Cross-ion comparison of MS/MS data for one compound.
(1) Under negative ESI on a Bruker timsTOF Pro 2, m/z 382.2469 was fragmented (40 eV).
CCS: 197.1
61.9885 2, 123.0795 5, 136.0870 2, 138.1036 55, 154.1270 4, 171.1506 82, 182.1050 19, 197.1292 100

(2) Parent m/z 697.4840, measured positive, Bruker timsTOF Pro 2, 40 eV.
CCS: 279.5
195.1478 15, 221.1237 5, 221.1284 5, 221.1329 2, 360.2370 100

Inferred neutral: 337.2487 from 382.2469 as [M+HCOO]-, 337.2474 from 697.4840 as [2M+Na]+
From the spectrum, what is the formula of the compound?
C17H31N5O2
What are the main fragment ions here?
from the [2M+Na]+ precursor, 360.2370 C17H31N5NaO2+, 195.1478 C9H20N2NaO+
What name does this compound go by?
N-(2,2-dimethylpropyl)-2-methyl-2-{[(1-methyl-3-propyl-1H-pyrazol-5-yl)carbamoyl]amino}propanamide
Proposed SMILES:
CCCc1cc(NC(=O)NC(C)(C)C(=O)NCC(C)(C)C)n(C)n1
